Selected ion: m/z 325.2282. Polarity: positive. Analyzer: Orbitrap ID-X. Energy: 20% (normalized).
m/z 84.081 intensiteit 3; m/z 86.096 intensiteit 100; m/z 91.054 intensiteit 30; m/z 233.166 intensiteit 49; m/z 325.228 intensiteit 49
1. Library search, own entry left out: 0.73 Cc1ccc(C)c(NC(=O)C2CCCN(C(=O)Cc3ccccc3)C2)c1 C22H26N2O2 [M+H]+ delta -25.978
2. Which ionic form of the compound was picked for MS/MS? [M]+
3. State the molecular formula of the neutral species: C21H29N2O+
4. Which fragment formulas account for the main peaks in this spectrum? 233.166 C14H21N2O+, 91.054 C7H7+, 86.096 C5H12N+
5. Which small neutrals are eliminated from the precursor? C7H8 (toluene) to 233.166
6. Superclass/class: Carboxylic acids and derivatives / Amino acids, peptides, and analogues
7. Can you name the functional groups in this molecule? amide, quaternary ammonium, benzene ring
8. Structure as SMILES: CC[N+](CC)(CC(=O)Nc1c(C)cccc1C)Cc1ccccc1
9. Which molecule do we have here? Denatonium
